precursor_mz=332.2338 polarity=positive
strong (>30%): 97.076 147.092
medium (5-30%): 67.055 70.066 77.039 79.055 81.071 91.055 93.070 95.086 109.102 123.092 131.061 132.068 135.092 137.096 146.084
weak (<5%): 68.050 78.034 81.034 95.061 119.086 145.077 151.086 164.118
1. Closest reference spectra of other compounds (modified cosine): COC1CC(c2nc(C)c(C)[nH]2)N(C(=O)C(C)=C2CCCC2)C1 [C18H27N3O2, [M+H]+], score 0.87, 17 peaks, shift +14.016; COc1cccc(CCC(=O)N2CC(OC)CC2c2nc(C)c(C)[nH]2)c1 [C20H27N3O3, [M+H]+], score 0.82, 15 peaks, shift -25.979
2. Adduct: [M+H]+
3. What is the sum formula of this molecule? C19H29N3O2
4. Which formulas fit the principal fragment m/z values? 147.092 C9H11N2+; 97.076 C5H9N2+; 93.070 C7H9+
5. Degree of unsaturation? 7
6. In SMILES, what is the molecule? COC1CC(c2nc(C)c(C)[nH]2)N(C(=O)C=C2CCC(C)CC2)C1
7. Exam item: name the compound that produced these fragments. 1-[(2S,4R)-2-(4,5-dimethyl-1H-imidazol-2-yl)-4-methoxypyrrolidin-1-yl]-2-(4-methylcyclohexylidene)ethan-1-one
8. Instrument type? Bruker timsTOF Pro 2
9. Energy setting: 60 eV
10. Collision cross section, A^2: 189.6
